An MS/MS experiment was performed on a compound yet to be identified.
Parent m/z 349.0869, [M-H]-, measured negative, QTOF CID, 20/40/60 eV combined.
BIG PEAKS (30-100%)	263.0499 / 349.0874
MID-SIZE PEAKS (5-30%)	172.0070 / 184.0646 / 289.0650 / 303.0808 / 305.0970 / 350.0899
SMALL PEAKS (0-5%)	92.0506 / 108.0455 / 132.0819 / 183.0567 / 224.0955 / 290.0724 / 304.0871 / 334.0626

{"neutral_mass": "350.0936", "fragments": "303.0808 C15H15N2O3S-; 263.0499 C12H11N2O3S-; 172.0070 C6H6NO3S-", "neutral_losses": "CH2O2 (formic acid (or H2O + CO)) to 303.0808", "formula": "C16H18N2O5S", "rdbe": "9", "groups": "carboxylic acid, methoxy, aniline nitrogen, sulfonamide, benzene ring, pyridine", "smiles": "c1cc(OC)ncc1S(=O)(=O)Nc1ccc(C(C)(C)C(=O)O)cc1"}
